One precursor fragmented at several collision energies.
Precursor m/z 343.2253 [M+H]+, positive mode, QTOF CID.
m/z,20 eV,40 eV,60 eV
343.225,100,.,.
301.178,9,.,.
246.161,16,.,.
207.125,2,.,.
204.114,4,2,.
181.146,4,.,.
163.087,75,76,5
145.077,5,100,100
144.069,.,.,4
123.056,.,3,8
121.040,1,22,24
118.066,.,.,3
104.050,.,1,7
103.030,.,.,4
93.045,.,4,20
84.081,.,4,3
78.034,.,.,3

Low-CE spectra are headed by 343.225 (C18H27N6O+); high-CE spectra are headed by 145.077 (C9H9N2+).
Assign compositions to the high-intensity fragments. 246.161 C14H20N3O+; 163.087 C9H11N2O+; 145.077 C9H9N2+; 121.040 C6H5N2O+; 93.045 C5H5N2+. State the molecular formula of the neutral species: C18H26N6O. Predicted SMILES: Cc1nc(C)n(C2CCCN(C(=O)c3cccnc3NC(C)C)C2)n1. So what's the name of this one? 3-[3-(3,5-dimethyl-1H-1,2,4-triazol-1-yl)piperidine-1-carbonyl]-N-(propan-2-yl)pyridin-2-amine.
